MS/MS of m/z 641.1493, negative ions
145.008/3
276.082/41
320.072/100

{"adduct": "[2M-H]-", "formula": "C14H15N3O4S", "name": "2-{1-[(1-methyl-1H-pyrazol-3-yl)sulfonyl]-2,3-dihydro-1H-indol-3-yl}acetic acid", "smiles": "Cn1ccc(S(=O)(=O)N2CC(CC(=O)O)c3ccccc32)n1", "instrument": "Bruker timsTOF Pro 2", "collision_energy": "40 eV", "ccs": "225.0"}
